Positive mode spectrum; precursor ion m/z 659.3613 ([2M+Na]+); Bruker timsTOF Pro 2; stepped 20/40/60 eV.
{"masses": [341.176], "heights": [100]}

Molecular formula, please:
C17H23FN4O
